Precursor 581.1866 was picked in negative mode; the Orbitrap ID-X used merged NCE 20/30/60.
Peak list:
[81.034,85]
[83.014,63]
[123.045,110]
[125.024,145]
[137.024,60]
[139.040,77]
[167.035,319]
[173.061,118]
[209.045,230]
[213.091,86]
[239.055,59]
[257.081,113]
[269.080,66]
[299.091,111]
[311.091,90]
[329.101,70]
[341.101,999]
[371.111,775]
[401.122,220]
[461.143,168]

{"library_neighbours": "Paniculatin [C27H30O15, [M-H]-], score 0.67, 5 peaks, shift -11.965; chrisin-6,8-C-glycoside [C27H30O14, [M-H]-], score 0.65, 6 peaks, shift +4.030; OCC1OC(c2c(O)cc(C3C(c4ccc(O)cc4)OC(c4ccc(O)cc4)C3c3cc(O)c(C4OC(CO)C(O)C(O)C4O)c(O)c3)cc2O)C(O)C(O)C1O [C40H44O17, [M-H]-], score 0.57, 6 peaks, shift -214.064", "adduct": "[M-H]-", "formula": "C27H34O14", "neutral_losses": "C6H12O6 (a hexose) to 401.122", "groups": "ketone, phenol, alcohol, benzene ring", "smiles": "O=C(CCc1ccccc1)c1c(O)c(C2OC(CO)C(O)C(O)C2O)c(O)c(C2OC(CO)C(O)C(O)C2O)c1O"}
